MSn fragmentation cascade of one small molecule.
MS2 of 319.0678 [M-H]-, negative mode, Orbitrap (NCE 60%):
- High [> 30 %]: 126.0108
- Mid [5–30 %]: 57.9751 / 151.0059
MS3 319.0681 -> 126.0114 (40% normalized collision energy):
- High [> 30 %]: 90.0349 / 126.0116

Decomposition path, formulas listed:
C16H16ClN2OS- -(C10H11NOS)-> C6H5ClN-
Question: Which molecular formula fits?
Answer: C16H17ClN2OS
Question: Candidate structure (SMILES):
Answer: COc1ccc(CCNC(=S)Nc2cccc(Cl)c2)cc1
